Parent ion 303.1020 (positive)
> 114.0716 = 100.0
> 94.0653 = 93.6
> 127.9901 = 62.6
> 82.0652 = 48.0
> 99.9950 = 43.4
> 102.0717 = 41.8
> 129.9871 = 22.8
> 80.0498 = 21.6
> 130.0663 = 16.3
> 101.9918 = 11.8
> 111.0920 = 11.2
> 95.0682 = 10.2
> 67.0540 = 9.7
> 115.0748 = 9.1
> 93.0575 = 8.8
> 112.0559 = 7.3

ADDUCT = [M+H]+
FORMULA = C12H16ClFN4O2
FRAGMENTS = 127.9901 C5H3ClNO+; 114.0716 C6H9FN+; 99.9950 C4H3ClN+; 94.0653 C6H8N+; 82.0652 C5H8N+
SMILES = NC(=O)CN1CC(F)CC1CNC(=O)c1cc(Cl)c[nH]1
INSTRUMENT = Bruker timsTOF Pro 2
COLLISION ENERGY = 60 eV
CCS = 167.4
